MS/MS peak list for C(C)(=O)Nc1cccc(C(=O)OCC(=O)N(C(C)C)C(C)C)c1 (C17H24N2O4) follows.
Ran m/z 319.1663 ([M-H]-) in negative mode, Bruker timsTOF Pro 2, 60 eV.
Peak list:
strong (>30%): 90.0352 118.0299 133.0536
medium (5-30%): 92.0506
weak (<5%): 132.0446
CCS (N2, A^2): 179.3
